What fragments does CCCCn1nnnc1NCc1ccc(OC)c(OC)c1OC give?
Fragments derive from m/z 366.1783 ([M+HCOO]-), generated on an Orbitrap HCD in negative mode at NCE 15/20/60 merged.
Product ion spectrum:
- 42.0092 : 16
- 44.9976 : 100
- 320.1723 : 55 C15H22N5O3-
